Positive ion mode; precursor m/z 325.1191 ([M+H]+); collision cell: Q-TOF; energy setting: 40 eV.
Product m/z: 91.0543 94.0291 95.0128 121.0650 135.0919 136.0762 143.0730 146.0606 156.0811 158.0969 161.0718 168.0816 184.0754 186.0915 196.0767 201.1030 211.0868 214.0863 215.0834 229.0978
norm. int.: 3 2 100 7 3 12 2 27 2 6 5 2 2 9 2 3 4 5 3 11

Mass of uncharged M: 324.1110. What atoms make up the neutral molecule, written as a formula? C18H16N2O4. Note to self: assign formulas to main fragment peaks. 229.0978 C13H13N2O2+; 214.0863 C13H12NO2+; 211.0868 C13H11N2O+; 186.0915 C12H12NO+; 161.0718 C9H9N2O+; 158.0969 C11H12N+; 146.0606 C9H8NO+; 95.0128 C5H3O2+. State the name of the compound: N-[4-(furan-2-amido)-2,5-dimethylphenyl]furan-2-carboxamide. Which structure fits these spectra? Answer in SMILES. Cc1cc(NC(=O)c2ccco2)c(C)cc1NC(=O)c1ccco1.
